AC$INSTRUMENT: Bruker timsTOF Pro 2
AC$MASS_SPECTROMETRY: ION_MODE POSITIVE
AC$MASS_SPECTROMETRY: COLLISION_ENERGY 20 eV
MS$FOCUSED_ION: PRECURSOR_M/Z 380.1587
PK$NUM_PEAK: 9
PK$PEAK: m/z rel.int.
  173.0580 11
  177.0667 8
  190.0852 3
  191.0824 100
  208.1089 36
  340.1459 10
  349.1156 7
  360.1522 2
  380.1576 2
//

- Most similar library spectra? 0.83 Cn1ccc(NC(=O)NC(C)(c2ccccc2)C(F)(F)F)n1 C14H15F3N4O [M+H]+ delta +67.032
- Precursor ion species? [M+H]+
- Exact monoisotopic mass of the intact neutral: 379.1508
- Which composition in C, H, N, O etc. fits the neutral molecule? C19H20F3N3O2
- Fragment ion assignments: 208.1089 C10H14N3O2+; 191.0824 C10H11N2O2+; 173.0580 C9H8F3+
- For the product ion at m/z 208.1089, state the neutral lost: C9H7F3
- Top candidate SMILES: FC(F)(F)c1ccc(C(C)NC(=O)NCc2cccc(C(=O)NC)c2)cc1
- What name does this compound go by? N-methyl-3-[({[(1R)-1-[4-(trifluoromethyl)phenyl]ethyl]carbamoyl}amino)methyl]benzamide
